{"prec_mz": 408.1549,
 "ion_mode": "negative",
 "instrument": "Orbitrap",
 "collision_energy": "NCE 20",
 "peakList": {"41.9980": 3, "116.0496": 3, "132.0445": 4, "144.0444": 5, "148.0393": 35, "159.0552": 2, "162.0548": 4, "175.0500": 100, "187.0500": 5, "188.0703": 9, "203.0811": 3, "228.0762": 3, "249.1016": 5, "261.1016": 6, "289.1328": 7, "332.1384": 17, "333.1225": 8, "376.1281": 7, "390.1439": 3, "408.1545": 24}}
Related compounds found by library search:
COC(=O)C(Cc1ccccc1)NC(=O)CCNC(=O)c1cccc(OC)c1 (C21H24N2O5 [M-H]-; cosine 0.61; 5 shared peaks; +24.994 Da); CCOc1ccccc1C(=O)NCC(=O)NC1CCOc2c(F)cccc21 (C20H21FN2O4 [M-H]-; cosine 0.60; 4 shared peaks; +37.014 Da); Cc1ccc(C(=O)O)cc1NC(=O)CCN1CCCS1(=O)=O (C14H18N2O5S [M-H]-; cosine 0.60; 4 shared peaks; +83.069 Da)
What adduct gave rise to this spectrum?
[M-H]-
Candidate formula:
C22H23N3O5
Proposed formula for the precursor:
C22H22N3O5-
Determine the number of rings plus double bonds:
13
Output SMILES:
COC(=O)C(Cc1ccccc1)NC(=O)CCC1NC(=O)c2ccccc2NC1=O
